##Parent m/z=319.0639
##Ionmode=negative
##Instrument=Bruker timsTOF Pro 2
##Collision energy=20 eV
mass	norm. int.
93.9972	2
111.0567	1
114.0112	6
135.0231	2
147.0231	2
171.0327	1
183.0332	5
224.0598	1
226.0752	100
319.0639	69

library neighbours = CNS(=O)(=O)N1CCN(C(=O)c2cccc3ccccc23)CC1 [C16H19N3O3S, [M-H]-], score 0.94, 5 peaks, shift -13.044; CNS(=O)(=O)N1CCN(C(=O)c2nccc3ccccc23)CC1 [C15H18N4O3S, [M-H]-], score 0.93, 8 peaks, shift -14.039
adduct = [M-H]-
candidate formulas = C8H11F2N8O2P (+0.3 ppm), C11H17ClN4O3S (+0.6 ppm), C14H13ClF4N2 (+2.6 ppm), C9H14ClFN8S (-7.2 ppm), C10H22FO4PS2 (+9.6 ppm); 82 CHNOPSFCl formulas within 10 ppm
formula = C11H17ClN4O3S
smiles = CNS(=O)(=O)N1CCN(C(=O)c2cc(Cl)cn2C)CC1
